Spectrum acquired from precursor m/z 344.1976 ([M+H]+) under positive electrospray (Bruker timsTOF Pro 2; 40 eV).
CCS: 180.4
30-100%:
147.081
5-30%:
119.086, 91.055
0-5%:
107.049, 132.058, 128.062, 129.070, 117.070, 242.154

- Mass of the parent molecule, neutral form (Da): 343.1896
- What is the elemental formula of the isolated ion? C19H26N3O3+
- Annotate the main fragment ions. 147.081 C10H11O+; 119.086 C9H11+; 107.049 C7H7O+; 91.055 C7H7+
- Fragment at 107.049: C7H7O+
- Lost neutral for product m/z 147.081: C9H15N3O2
- Any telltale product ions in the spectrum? 107.049 = hydroxybenzyl; 91.055 = benzyl/tropylium
- what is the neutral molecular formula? C19H25N3O3
- RDB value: 9
- Present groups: alcohol, tertiary amine, benzene ring, piperidine
- Annotation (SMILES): Cc1noc(CC2(O)CCCN(CCc3ccc4c(c3)CCO4)C2)n1
